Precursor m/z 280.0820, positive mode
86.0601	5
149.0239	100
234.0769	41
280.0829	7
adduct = [M+H]+
formula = C13H13NO6
smiles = c1cc2c(c(C(=O)NC3CCOC3C(=O)O)c1)OCO2
instrument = Bruker timsTOF Pro 2
collision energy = 20 eV
ccs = 156.8
